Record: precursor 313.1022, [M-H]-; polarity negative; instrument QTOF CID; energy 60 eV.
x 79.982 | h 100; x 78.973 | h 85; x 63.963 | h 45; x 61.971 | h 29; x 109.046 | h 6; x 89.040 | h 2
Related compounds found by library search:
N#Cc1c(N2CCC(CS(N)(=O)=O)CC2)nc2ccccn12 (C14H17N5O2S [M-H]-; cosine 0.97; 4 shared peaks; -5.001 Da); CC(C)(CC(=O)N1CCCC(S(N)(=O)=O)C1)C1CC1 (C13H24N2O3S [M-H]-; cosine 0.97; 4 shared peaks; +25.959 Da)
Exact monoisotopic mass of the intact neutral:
314.1100
What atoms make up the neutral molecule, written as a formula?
C14H19FN2O3S
Can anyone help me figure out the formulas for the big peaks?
109.046 C7H6F-, 79.982 H2NO2S-, 78.973 HNO2S-, 63.963 O2S-, 61.971 NOS-
Which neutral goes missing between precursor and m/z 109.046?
C7H12N2O3S
Top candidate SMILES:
Cc1ccc(F)c(C(=O)N2CCCC(CS(N)(=O)=O)C2)c1
Best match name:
[1-(2-fluoro-5-methylbenzoyl)piperidin-3-yl]methanesulfonamide
